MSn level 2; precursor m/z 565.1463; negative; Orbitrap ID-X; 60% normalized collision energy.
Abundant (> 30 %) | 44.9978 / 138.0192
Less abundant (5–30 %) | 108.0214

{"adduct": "[M+HCOO]-", "neutral_mass": "520.1482", "formula": "C27H24N2O9", "class": "Benzodioxoles", "smiles": "O=C(Oc1ccc([N+](=O)[O-])cc1)N1CCC(C(O)(c2ccc3c(c2)OCO3)c2ccc3c(c2)OCO3)CC1"}
